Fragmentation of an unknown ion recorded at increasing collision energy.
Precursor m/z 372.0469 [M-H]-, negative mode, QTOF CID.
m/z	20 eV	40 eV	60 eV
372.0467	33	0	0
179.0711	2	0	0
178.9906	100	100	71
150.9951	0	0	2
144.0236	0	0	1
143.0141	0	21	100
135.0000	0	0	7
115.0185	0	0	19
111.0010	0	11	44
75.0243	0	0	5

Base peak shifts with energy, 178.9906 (C9H4ClO2-) first, then 143.0141 (C9H3O2-) at the top of the ramp.
{"fragments": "178.9906 C9H4ClO2-; 143.0141 C9H3O2-; 115.0185 C8H3O-", "formula": "C19H16ClNO3S", "smiles": "CSCc1cccc(NC(=O)c2cc(=O)c3cc(Cl)ccc3o2)c1C"}
